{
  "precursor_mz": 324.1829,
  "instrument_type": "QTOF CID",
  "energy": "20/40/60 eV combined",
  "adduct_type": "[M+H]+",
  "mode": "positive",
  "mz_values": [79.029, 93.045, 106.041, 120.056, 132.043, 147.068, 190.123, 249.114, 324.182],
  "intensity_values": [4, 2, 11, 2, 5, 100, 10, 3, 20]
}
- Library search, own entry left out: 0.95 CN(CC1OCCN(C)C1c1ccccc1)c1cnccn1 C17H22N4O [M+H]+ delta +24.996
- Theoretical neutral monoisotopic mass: 323.1746
- Which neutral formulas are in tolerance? C15H22FN5O2 (-0.4 ppm), C17H26ClN3O (-2.5 ppm), C18H21N5O (+3.1 ppm), C13H27FN3O3P (-5.5 ppm); 21 CHNOPSFCl formulas within 10 ppm
- Candidate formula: C18H21N5O
- Ion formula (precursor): C18H22N5O+
- Groups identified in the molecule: tertiary amine, nitrile, benzene ring, morpholine
- Top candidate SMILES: CN(CC1OCCN(C)C1c1ccccc1)c1nccnc1C#N
